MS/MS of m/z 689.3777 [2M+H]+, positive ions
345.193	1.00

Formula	C18H24N4O3
Instrument	Bruker timsTOF Pro 2
Collision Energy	20 eV
Ccs	261.7
